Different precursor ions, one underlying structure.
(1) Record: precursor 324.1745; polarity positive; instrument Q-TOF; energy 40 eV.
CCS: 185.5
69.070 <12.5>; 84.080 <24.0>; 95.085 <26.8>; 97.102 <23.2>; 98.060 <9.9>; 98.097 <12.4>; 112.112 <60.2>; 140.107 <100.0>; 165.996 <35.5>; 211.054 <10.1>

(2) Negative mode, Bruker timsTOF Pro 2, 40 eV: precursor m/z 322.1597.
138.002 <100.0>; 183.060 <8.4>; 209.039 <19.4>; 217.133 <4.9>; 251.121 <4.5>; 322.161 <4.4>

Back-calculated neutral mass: 323.1672 from 324.1745 as [M+H]+, 323.1670 from 322.1597 as [M-H]-.
Question: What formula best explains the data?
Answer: C16H25N3O2S
Question: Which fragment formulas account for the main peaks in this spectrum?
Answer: from the [M-H]- precursor, 251.121 C13H19N2OS-; 209.039 C9H9N2O2S-; 183.060 C8H11N2OS-; 138.002 C6H4NOS-
Question: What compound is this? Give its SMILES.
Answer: CCNC(=O)c1cc(NC(=O)N2CCCCCCC2)c(C)s1
